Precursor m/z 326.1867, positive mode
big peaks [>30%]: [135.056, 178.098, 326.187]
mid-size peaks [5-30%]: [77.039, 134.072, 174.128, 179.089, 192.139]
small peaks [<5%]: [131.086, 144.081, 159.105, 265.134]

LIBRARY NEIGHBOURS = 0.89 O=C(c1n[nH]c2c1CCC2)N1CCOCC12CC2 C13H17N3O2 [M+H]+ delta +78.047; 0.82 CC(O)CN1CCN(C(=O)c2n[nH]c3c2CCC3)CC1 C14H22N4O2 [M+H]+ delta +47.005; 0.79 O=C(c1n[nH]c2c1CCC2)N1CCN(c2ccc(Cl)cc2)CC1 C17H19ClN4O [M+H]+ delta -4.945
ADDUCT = [M+H]+
FORMULA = C19H23N3O2
PRECURSOR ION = C19H24N3O2+
FRAGMENTS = 265.134 C17H17N2O+, 192.139 C12H18NO+, 178.098 C9H12N3O+, 174.128 C12H16N+, 159.105 C11H13N+, 135.056 C7H7N2O+, 134.072 C7H8N3+, 77.039 C6H5+
DIAGNOSTIC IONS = 77.039 = phenyl
SMILES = C1C(c2ccc(C)cc2C)OCCN1C(=O)c1n[nH]c2c1CCC2
INSTRUMENT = Bruker timsTOF Pro 2
COLLISION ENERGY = 20/40/60 eV combined
CCS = 178.7
